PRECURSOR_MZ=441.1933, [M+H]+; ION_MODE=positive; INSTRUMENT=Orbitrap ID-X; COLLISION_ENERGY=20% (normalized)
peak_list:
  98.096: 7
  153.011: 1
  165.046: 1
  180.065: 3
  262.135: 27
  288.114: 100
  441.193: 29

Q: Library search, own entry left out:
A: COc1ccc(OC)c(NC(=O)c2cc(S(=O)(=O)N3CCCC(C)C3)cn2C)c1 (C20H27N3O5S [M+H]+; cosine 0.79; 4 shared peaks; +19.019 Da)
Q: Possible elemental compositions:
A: C23H25FN4O4 (+0.1 ppm), C12H28ClF3N8O4 (-3.2 ppm), C19H32F3N2O2PS (-3.2 ppm), C20H32ClF3N2OS (-3.6 ppm); 88 CHNOPSFCl formulas within 5 ppm
Q: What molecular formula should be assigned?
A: C23H25FN4O4
Q: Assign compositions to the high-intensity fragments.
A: 288.114 C15H15FN3O2+, 262.135 C14H17FN3O+, 98.096 C6H12N+
Q: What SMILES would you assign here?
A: C(C1CCN(C(=O)Nc2ccc(OC)cc2OC)CC1)n1cnc2cc(F)ccc2c1=O
